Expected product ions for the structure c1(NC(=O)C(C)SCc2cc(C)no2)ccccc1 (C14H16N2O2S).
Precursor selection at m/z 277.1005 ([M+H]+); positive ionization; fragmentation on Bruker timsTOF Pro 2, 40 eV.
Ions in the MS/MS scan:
strong (>30%): 96.045 [C5H6NO+]
medium (5-30%): 128.017 [C5H6NOS+] 120.082 [C8H10N+] 94.066 [C6H8N+] 87.027 [C4H7S+] 82.066
weak (<5%): 156.048 [C7H10NOS+] 106.066 [C7H8N+] 100.022 [C4H6NS+] 86.006 [C3H4NS+] 84.045 [C4H6NO+] 77.039 [C6H5+] 68.050 [C4H6N+]
CCS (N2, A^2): 158.1
